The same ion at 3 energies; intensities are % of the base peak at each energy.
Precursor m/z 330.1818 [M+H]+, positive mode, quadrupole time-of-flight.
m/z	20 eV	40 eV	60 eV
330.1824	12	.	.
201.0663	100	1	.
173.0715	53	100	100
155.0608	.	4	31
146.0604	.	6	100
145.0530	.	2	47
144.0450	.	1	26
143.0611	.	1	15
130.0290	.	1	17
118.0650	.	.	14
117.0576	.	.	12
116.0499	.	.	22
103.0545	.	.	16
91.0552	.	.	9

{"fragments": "201.0663 C11H9N2O2+, 173.0715 C10H9N2O+, 155.0608 C10H7N2+, 144.0450 C9H6NO+, 143.0611 C9H7N2+, 130.0290 C8H4NO+", "formula": "C18H23N3O3", "name": "N-ethyl-2-(4-methyl-1-oxo-1,2-dihydrophthalazin-2-yl)-N-[(oxolan-3-yl)methyl]acetamide", "smiles": "CCN(CC1CCOC1)C(=O)Cn1nc(C)c2ccccc2c1=O"}
